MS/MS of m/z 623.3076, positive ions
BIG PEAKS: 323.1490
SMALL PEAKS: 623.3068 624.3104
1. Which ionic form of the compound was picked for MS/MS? [2M+Na]+
2. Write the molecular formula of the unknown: C16H20N4O2
3. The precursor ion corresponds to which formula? C32H40N8NaO4+
4. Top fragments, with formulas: 323.1490 C16H20N4NaO2+
5. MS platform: Bruker timsTOF Pro 2
6. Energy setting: stepped 20/40/60 eV
7. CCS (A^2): 247.9
